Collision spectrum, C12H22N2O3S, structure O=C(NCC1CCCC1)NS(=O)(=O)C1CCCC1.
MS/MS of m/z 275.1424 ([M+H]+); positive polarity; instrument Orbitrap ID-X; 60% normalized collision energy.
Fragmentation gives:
mass/charge	int %
41.038	21
55.054	100
61.010	11
61.039	11
63.985	12
69.070	58
70.065	12
79.021	19
83.085	59
94.065	9
97.007	19
125.002	9
135.091	45
157.011	28
159.007	26
